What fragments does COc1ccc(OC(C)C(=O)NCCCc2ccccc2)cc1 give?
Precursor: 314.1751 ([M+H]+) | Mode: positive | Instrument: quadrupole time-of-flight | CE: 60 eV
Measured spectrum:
77.0384 <30.1> (C6H5+); 86.0600 <10.5> (C4H8NO+); 91.0542 <100.0> (C7H7+); 92.0258 <16.2> (C6H4O+); 108.0569 <10.5> (C7H8O+); 109.0285 <28.7> (C6H5O2+); 115.0547 <15.6> (C9H7+); 117.0701 <75.4> (C9H9+)
CCS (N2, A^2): 175.4
